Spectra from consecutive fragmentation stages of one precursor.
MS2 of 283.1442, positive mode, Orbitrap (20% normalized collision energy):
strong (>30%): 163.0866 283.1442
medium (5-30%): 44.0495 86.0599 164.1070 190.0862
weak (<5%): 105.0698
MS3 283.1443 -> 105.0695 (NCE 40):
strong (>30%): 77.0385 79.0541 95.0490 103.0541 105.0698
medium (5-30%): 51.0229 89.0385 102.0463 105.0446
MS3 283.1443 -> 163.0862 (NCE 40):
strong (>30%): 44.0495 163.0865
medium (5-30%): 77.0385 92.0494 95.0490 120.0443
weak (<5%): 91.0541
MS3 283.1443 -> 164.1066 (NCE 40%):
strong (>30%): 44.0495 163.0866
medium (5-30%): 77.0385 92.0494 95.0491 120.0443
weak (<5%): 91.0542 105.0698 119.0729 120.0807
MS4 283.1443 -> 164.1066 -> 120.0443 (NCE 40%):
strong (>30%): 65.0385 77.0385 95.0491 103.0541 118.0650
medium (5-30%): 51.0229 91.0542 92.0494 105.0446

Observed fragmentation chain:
C17H19N2O2+ -(C9H10N2O2)-> C8H9+
C17H19N2O2+ -(C8H8O)-> C9H11N2O+
C17H19N2O2+ -(C7H5NO)-> C10H14NO+ -(C3H8)-> C7H6NO+
Q: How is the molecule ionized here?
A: [M+H]+
Q: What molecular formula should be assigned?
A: C17H18N2O2
Q: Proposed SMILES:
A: O=C(Nc1ccccc1)N1CCOCC1c1ccccc1
